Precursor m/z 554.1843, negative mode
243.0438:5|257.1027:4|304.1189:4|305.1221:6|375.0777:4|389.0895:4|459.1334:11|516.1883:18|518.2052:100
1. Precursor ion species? [M+Cl]-
2. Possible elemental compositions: C27H30ClN7O2 (-0.1 ppm), C33H30FN3S (+0.9 ppm), C25H34N3O7P (+2.8 ppm), C22H38ClF3NO5P (+4.0 ppm), C21H32ClF2N7O4 (-4.5 ppm); 154 CHNOPSFCl formulas within 5 ppm
3. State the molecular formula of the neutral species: C27H30ClN7O2
4. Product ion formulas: 518.2052 C27H29ClN7O2-, 459.1334 C24H20ClN6O2-, 243.0438 C12H8ClN4-
5. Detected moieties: amide, methoxy, tertiary amine, aniline nitrogen, benzene ring, indole, pyrimidine
6. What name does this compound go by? Mutant EGFR inhibitor
7. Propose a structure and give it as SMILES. C=CC(=O)Nc1cc(Nc2ncc(Cl)c(-c3c[nH]c4ccccc34)n2)c(OC)cc1N(C)CCN(C)C
8. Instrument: Orbitrap ID-X
9. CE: NCE 15/20/60 merged
